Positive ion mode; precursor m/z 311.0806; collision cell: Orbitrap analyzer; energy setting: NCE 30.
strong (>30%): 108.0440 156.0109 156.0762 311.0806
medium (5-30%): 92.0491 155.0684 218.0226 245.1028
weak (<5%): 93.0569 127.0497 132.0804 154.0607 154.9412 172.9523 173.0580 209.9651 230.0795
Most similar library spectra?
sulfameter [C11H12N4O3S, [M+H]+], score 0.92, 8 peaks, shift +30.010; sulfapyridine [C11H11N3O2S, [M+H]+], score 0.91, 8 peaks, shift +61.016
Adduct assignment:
[M+H]+
Proposed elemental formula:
C12H14N4O4S
Parent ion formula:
C12H15N4O4S+
Main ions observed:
218.0226 C6H8N3O4S+; 156.0762 C6H10N3O2+; 156.0109 C6H6NO2S+; 155.0684 C6H9N3O2+; 92.0491 C6H6N+
Chemical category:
Benzene and substituted derivatives / Benzenesulfonamides
Identify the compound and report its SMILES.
COc1cc(NS(=O)(=O)c2ccc(N)cc2)nc(OC)n1
State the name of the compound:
sulfadimethoxine
